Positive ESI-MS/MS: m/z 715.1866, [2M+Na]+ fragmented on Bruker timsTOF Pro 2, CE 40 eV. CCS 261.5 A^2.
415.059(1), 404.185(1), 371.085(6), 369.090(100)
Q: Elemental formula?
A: C17H18N2O4S
Q: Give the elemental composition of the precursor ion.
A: C34H36N4NaO8S2+
